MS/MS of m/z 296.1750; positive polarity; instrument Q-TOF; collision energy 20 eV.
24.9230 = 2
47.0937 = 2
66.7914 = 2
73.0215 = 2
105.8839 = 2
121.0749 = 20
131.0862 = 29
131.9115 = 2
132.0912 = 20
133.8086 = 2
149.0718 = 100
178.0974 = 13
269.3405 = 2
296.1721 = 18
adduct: [M+H]+
candidate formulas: C8H19F2N9O (-1.1 ppm), C13H21F4N3 (+1.9 ppm), C18H21N3O (-2.5 ppm), C10H23ClFN7 (-3.5 ppm), C12H26ClN3O3 (+4.9 ppm); 13 CHNOPSFCl formulas within 10 ppm
formula: C18H21N3O
fragments: 149.0718 C8H9N2O+, 131.0862 C10H11+, 121.0749 C7H9N2+
groups: amide, benzene ring, pyrazole
smiles: Cn1ncc(C(=O)NCC2CC2c2ccccc2)c1C1CC1
